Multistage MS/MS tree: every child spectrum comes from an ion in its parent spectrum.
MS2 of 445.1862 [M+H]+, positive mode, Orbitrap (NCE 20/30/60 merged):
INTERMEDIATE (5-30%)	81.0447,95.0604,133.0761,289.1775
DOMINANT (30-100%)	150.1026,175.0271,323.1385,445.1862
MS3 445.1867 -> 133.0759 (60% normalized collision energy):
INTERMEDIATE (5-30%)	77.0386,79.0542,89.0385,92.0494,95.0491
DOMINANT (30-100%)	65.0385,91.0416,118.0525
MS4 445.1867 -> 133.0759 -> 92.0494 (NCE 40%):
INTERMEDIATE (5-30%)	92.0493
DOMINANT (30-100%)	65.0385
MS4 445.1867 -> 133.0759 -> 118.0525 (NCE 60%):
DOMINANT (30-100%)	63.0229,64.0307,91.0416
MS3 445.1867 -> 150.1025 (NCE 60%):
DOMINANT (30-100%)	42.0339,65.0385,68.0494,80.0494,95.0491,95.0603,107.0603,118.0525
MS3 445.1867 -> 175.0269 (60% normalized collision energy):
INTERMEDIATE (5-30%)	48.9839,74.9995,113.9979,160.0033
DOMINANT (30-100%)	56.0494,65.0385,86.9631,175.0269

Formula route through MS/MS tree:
C20H26ClN8O2+ -(C12H17ClN6O2)-> C8H9N2+ -(C2H3N)-> C6H6N+
C20H26ClN8O2+ -(C12H17ClN6O2)-> C8H9N2+ -(CH3)-> C7H6N2+
C20H26ClN8O2+ -(C12H14ClN5O2)-> C8H12N3+
Formula: C20H25ClN8O2
Smiles: CCc1n[nH]c(C(=O)N2CC(NC(=O)CCc3cn[nH]c3)C(c3cnn(C)c3)C2)c1Cl
